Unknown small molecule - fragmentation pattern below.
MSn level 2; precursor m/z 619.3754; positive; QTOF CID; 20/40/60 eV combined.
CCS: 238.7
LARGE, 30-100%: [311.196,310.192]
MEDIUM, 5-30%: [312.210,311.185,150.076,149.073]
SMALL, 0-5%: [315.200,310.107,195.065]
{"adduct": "[2M+H]+", "formula": "C19H23N3O", "groups": "amide, benzene ring, pyrazole", "name": "6,8-dimethyl-2-{4H,5H,6H,7H-pyrazolo[1,5-a]pyridine-3-carbonyl}-1,2,3,4-tetrahydroisoquinoline", "smiles": "C1Cc2cc(C)cc(C)c2CN1C(=O)c1cnn2c1CCCC2"}
